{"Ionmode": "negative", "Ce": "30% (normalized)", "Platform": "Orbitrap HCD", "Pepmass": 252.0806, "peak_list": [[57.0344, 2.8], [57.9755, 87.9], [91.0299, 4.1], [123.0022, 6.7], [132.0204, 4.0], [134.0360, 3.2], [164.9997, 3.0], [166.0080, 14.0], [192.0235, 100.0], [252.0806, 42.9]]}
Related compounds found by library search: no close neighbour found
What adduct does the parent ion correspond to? [M-H]-
Candidate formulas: C6H16ClN7S (+0.9 ppm), C8H13F2N3O4 (+1.8 ppm), C11H15N3O2S (-2.5 ppm), C12H16NO3P (+4.3 ppm), C11H12F5N (-4.4 ppm); 9 CHNOPSFCl formulas within 5 ppm
What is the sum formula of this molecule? C11H15N3O2S
Give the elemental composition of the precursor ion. C11H14N3O2S-
Formula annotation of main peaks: 192.0235 C8H6N3OS-; 166.0080 C6H4N3OS-; 164.9997 C6H3N3OS-
What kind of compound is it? Pyrrolopyrimidines
Structure, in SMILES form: CC(C)OCCn1c(=S)[nH]c(=O)c2[nH]ccc21
State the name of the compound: Verdiperstat
